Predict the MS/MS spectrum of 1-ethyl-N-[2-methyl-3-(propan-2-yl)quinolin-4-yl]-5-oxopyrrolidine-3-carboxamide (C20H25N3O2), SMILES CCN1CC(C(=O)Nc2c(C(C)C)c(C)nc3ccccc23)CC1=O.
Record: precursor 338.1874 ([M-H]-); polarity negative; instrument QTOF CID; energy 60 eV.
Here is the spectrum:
mass=199.124, height=100; mass=196.065, height=34; mass=157.077, height=31; mass=183.093, height=26; mass=197.108, height=25; mass=181.076, height=22; mass=209.072, height=18; mass=211.087, height=16
Collision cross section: 260.2
